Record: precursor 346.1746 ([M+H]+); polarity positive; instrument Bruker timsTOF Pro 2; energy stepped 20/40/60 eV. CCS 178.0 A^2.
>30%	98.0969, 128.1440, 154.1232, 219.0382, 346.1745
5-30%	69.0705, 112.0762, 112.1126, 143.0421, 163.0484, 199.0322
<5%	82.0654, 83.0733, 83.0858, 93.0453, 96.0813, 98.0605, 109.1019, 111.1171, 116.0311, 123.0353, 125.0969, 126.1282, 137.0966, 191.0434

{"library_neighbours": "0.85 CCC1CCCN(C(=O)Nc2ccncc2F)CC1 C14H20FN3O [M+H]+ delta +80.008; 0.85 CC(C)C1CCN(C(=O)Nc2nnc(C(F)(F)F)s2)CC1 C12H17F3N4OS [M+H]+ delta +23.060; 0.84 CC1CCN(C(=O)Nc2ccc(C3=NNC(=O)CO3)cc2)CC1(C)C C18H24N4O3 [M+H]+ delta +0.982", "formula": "C16H22F3N3O2", "groups": "urea, pyridine, piperidine, trifluoromethyl", "smiles": "c1(=O)c(NC(=O)N2CCC(C)C(C)(C)C2)cccn1CC(F)(F)F"}
